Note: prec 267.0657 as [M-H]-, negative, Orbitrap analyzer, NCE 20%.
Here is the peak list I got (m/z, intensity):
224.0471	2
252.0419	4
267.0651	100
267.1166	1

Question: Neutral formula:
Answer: C16H12O4
Question: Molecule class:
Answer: Anthracenes
Question: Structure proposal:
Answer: COc1c(C)c(O)cc2c1C(=O)c1ccccc1C2=O
Question: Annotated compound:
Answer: Rubiadin 1-methyl ether
